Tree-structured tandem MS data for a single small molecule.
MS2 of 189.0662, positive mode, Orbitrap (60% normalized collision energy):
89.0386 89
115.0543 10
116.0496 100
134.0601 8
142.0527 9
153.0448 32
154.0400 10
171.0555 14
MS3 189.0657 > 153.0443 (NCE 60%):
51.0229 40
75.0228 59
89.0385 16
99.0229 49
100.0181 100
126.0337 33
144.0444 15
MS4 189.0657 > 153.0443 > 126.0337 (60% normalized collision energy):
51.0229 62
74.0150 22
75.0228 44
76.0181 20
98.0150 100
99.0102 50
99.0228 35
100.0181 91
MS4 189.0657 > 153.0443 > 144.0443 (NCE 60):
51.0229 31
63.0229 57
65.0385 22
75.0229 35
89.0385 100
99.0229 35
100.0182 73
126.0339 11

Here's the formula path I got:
C10H9N2O2+ -(H4O2)-> C10H5N2+ -(CHN)-> C9H4N+
1. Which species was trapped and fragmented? [M+H]+
2. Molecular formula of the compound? C10H8N2O2
3. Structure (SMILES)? O=C(O)c1ccccc1-c1cn[nH]c1
4. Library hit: 2-(1H-pyrazol-4-yl)benzoic acid
